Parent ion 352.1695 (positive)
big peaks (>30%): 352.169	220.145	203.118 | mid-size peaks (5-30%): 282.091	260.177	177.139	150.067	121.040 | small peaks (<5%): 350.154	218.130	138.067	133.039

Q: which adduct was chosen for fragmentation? [M+H]+
Molecular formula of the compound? C17H25N3O3S
Please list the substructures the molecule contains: amide, sulfone, pyridine
Proposed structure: CC1(NC(=O)c2ccc(N3CCCCCC3)nc2)CCS(=O)(=O)C1
Identify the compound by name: 6-(azepan-1-yl)-N-(3-methyl-1,1-dioxo-1lambda6-thiolan-3-yl)pyridine-3-carboxamide
MS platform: Bruker timsTOF Pro 2
Energy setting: 40 eV
CCS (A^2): 190.2
